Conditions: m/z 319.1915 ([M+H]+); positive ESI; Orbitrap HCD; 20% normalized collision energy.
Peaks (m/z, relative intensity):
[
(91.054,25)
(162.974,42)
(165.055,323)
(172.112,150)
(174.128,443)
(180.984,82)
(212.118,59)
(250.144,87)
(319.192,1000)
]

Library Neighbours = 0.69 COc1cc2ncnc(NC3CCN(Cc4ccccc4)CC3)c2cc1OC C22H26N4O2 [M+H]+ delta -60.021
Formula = C20H22N4
Fragments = 212.118 C13H14N3+, 174.128 C12H16N+, 172.112 C12H14N+
Name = N-(1-benzylpiperidin-4-yl)quinazolin-4-amine
Smiles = c1ccc(CN2CCC(Nc3ncnc4ccccc34)CC2)cc1
